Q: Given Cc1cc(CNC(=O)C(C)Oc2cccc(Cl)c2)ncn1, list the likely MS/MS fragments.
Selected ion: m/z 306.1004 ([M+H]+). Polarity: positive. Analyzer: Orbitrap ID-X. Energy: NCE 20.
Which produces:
- 122.0712 8 <C6H8N3+>
- 123.0790 8 <C6H9N3+>
- 124.0869 12 <C6H10N3+>
- 150.1025 20 <C8H12N3+>
- 155.0258 18 <C8H8ClO+>
- 160.0868 10 <C9H10N3+>
- 161.0947 7 <C9H11N3+>
- 178.0976 12 <C9H12N3O+>
- 179.1053 16 <C9H13N3O+>
- 288.0901 10 <C15H15ClN3O+>
- 306.1004 100 <C15H17ClN3O2+>
